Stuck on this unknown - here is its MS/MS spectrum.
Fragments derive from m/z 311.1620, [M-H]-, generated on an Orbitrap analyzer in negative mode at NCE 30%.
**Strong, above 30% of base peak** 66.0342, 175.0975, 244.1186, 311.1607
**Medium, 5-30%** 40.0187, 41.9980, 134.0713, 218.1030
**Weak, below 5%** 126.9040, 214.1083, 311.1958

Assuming [M-H]-, what neutral mass results? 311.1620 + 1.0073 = 312.1693 Da.
Note: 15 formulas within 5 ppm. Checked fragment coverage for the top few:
C16H28N2S2 -0.4 ppm, 63%
C16H20N6O -1.9 ppm, 100%
C15H24N2O5 +2.4 ppm, 40%
C8H22ClFN10 -2.8 ppm, 90%
The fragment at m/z 41.9980 argues against C8H22ClFN10, since only C16H20N6O gives a fit, namely CNO-.
Top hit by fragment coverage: C16H20N6O [-1.9 ppm, RDBE 10]
Formulas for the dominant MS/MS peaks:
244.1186 C12H14N5O-, loss of C4H5N
218.1030 C10H12N5O-, loss of C6H7N
175.0975 C9H11N4-, loss of C7H8N2O
66.0342 C4H4N-, loss of C12H15N5O
41.9980 CNO-, loss of C15H19N5; cyanate
40.0187 C2H2N-, loss of C14H17N5O
Matched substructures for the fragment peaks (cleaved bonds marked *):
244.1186 *CCNC(=O)c1cc(-c2c(C)nn(C)c2C)n[nH]1
218.1030 *NC(=O)c1cc(-c2c(C)nn(C)c2C)n[nH]1
175.0975 *c1cc(-c2c(C)nn(C)c2C)n[nH]1
66.0342 *n1cccc1
It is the C16H20N6O compound drawn as N(CCn1cccc1)C(=O)c1cc(-c2c(C)nn(C)c2C)n[nH]1.
